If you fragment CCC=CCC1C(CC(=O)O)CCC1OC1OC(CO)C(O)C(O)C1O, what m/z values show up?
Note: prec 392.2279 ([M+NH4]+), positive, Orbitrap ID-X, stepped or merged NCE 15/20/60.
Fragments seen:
79.054|23
85.028|10
93.070|23
107.085|8
135.117|40
177.128|13
195.138|100
213.149|8
